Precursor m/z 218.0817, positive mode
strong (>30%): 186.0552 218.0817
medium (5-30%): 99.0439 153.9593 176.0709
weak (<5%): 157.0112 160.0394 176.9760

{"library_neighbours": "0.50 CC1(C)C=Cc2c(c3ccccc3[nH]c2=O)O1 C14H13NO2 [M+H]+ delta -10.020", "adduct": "[M+H-H2O]+", "neutral_mass": "235.0845", "formula": "C12H13NO4", "groups": "ester, phenol, methoxy, benzene ring", "smiles": "COC(=O)CC1CC(c2ccc(O)cc2)=NO1", "name": "3-(4-HYDROXYPHENYL)-4,5-DIHYDRO-5-ISOXAZOLE-ACETIC ACID METHYL ESTER", "instrument": "Orbitrap ID-X", "collision_energy": "20% (normalized)"}
